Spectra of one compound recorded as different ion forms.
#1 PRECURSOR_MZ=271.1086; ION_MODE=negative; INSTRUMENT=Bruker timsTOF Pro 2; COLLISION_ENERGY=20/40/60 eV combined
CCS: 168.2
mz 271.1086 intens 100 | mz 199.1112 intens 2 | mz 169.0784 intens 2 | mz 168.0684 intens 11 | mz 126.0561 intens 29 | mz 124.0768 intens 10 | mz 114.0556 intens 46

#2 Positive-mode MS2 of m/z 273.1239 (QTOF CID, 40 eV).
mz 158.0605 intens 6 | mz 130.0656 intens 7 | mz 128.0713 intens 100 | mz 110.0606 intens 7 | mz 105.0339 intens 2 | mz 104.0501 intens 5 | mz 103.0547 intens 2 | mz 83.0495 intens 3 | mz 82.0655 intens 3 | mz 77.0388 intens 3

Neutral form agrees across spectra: 272.1159 from 271.1086 as [M-H]-; 272.1166 from 273.1239 as [M+H]+.
{"formula": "C15H16N2O3", "fragments": "from the [M+H]+ precursor, 158.0605 C10H8NO+; 130.0656 C9H8N+; 128.0713 C6H10NO2+; 110.0606 C6H8NO+; 82.0655 C5H8N+", "smiles": "o1nc(-c2ccccc2)cc1CN1CCC(C(=O)O)C1"}
